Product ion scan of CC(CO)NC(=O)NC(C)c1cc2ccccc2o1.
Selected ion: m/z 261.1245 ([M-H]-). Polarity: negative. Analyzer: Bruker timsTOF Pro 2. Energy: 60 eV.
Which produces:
strong (>30%): 119.0497 [C8H7O-]
medium (5-30%): 93.0345 97.0399 [C4H5N2O-] 158.0636
CCS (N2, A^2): 159.4
